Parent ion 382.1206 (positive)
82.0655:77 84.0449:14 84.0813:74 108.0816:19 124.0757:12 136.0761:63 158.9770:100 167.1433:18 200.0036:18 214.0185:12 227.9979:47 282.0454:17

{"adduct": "[M+H]+", "formula": "C17H21Cl2N5O", "smiles": "Cc1c(C(=O)N(C)Cc2ccc(Cl)c(Cl)c2)nnn1C1CCNCC1", "name": "N-[(3,4-dichlorophenyl)methyl]-N,5-dimethyl-1-(piperidin-4-yl)-1H-1,2,3-triazole-4-carboxamide", "instrument": "Bruker timsTOF Pro 2", "collision_energy": "40 eV", "ccs": "183.0"}
